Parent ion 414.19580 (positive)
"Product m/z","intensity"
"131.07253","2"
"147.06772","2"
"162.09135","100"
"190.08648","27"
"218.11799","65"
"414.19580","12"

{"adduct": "[M+H]+", "formula": "C23H28ClN3O2", "smiles": "COc1cccc2c1CCC(=O)N2CCCN1CCN(c2cccc(Cl)c2)CC1", "instrument": "Orbitrap ID-X", "collision_energy": "merged NCE 20/45/60"}
